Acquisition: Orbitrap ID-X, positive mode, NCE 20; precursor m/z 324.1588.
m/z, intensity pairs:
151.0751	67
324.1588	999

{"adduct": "[M+H]+", "neutral_mass": "323.1521", "candidate_formulas": "C12H22F5NO3 (-1.4 ppm), C20H21NO3 (-1.9 ppm), C15H21F4NO2 (+2.1 ppm), C10H22ClF4N5 (+4.8 ppm); 20 CHNOPSFCl formulas within 5 ppm", "formula": "C20H21NO3", "fragments": "151.0751 C9H11O2+", "smiles": "O(C)c1cc(CCc2cc(=O)c3ccccc3n2C)ccc1OC"}
